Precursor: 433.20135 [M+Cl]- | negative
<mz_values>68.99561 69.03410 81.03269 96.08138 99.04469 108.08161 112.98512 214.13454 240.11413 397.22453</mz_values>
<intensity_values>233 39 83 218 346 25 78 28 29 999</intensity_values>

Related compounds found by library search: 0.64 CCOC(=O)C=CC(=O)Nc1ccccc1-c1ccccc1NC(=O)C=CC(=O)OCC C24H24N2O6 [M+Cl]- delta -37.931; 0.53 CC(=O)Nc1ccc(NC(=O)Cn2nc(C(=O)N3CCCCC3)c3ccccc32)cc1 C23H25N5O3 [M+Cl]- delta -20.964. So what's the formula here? C22H30N4O3. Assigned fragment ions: 397.22453 C22H29N4O3-, 99.04469 C5H7O2-, 96.08138 C6H10N-, 81.03269 C3H3N3-, 69.03410 C4H5O-. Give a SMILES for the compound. n1(Cc2ccc(C(C)C)cc2)nccc1NC(=O)N1CCOC2(CCCOC2)C1. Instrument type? Orbitrap ID-X, MSn scans merged into one pseudo-MS2. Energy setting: merged NCE 15/20/40/60.
